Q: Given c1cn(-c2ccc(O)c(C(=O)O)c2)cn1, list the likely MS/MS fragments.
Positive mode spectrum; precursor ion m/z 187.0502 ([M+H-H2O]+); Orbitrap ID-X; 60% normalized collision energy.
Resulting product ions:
63.023 (56), 69.044 (34), 77.038 (29), 89.038 (64), 95.049 (66), 96.044 (33), 104.049 (100), 131.060 (27), 143.060 (89)
